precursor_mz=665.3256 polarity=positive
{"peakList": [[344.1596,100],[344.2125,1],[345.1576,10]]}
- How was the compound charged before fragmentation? [2M+Na]+
- Best-fit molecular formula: C16H23N3O4
- MS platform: Bruker timsTOF Pro 2
- Which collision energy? 20 eV
- Collision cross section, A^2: 246.3
